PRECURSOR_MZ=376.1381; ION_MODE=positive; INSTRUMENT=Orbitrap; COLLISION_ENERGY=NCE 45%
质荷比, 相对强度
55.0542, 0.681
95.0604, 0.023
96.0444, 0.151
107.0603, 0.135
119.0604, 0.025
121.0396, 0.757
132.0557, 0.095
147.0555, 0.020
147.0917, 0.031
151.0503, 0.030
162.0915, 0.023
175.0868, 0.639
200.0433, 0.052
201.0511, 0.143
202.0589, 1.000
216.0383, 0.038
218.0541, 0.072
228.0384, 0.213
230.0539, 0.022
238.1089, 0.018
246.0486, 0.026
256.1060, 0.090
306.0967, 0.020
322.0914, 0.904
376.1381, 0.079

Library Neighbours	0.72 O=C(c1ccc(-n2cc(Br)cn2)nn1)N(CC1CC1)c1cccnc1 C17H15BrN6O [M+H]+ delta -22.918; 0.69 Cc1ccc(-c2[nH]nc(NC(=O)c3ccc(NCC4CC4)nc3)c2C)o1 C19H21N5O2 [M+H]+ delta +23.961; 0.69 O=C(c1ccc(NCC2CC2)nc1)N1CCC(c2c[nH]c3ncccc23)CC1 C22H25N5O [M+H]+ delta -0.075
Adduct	[M+H]+
Neutral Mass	375.1307
Candidate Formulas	C13H22N5O6P (+0.1 ppm), C18H16F3N5O (+0.3 ppm), C11H24F2N5O3PS (+0.7 ppm), C14H28Cl2FN3OS (-1.6 ppm), C9H23Cl2N9O3 (+2.0 ppm); 49 CHNOPSFCl formulas within 5 ppm
Formula	C18H16F3N5O
Fragments	322.0914 C14H11F3N5O+, 202.0589 C8H7F3N3+, 121.0396 C6H5N2O+
Rdbe	12
Smiles	Cn1c(C(F)(F)F)nc2cncc(C(=O)N(CC3CC3)c3cccnc3)c21
Name	N-(cyclopropylmethyl)-1-methyl-N-(pyridin-3-yl)-2-(trifluoromethyl)-1H-imidazo[4,5-c]pyridine-7-carboxamide
